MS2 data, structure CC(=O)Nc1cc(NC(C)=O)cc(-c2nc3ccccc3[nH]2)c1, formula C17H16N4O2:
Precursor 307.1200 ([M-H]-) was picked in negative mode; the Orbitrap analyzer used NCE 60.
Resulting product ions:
S (over 30%): 182.0715 223.0981 [C13H11N4-]
M (5 to 30%): 206.0712 249.0772 [C14H9N4O-] 265.1084 [C15H13N4O-]
W (up to 5%): 222.0904 [C13H10N4-]
